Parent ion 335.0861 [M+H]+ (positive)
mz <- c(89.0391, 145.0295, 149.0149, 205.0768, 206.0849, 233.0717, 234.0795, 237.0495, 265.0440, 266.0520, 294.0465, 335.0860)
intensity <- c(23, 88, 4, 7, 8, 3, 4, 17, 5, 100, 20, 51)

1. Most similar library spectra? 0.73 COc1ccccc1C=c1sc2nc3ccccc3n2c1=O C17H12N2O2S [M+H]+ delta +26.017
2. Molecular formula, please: C19H14N2O2S
3. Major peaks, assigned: 294.0465 C16H10N2O2S+; 266.0520 C15H10N2OS+; 265.0440 C15H9N2OS+; 89.0391 C7H5+
4. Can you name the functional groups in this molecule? benzene ring; imidazole; thiazole
5. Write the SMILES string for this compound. C=CCOc1ccccc1C=c1sc2nc3ccccc3n2c1=O
6. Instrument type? Bruker timsTOF Pro 2
7. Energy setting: stepped 20/40/60 eV
